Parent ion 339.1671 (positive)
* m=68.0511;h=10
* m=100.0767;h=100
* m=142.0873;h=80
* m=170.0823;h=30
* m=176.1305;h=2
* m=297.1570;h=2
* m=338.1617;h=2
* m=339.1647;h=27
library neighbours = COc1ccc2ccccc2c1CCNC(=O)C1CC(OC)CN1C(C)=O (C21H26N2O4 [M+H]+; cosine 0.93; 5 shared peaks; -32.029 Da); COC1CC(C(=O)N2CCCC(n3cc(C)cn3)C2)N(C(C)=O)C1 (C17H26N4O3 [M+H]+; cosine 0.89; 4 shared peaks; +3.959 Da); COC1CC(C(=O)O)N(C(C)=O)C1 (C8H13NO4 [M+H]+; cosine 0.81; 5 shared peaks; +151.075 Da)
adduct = [M+H]+
candidate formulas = C15H28ClFN2OS (+1.0 ppm), C12H23FN4O6 (-1.0 ppm), C15H22N4O5 (+2.4 ppm), C8H22F4N8S (-7.7 ppm), C19H22N4S (+9.8 ppm); 44 CHNOPSFCl formulas within 10 ppm
formula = C15H22N4O5
groups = amide; methoxy; pyrrolidine
smiles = COC1CC(C(=O)N2CC(OCc3nc(C)no3)C2)N(C(C)=O)C1
instrument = Bruker timsTOF Pro 2
collision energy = 20/40/60 eV combined
ccs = 176.5
